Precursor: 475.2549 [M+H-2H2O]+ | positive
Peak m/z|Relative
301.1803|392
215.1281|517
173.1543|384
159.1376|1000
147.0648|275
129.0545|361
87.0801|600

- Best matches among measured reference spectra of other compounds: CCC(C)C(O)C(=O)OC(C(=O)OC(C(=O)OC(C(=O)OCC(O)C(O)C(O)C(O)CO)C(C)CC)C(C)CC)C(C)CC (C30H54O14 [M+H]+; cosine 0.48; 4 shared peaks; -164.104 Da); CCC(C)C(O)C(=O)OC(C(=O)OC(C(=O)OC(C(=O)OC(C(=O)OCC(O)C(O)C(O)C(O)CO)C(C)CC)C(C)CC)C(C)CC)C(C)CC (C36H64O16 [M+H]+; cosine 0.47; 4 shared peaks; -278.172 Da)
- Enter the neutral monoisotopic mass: 510.2676
- Which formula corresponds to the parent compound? C23H42O12
- Which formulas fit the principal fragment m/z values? 215.1281 C11H19O4+; 173.1543 C10H21O2+; 159.1376 C9H19O2+; 129.0545 C6H9O3+; 87.0801 C5H11O+
- What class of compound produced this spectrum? Depsipeptides
- Suggested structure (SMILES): CCC(C)C(O)C(=O)OC(C(=O)OC(C(=O)OCC(O)C(O)C(O)C(O)CO)C(C)CC)C(C)C
- Which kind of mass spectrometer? Orbitrap ID-X
- Collision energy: NCE 20%
